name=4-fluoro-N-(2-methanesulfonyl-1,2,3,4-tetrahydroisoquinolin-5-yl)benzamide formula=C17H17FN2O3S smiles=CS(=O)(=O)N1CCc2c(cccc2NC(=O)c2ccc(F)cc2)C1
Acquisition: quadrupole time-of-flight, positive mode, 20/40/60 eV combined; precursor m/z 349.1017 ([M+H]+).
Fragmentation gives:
ABUNDANT (>30%): 95.0298 [C6H4F+] 123.0248 [C7H4FO+] 349.1020 [C17H18FN2O3S+]
LESS ABUNDANT (5-30%): 130.0659 132.0807 [C9H10N+] 145.0769 158.0609 269.1080 [C16H14FN2O+]
Collision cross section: 175.5
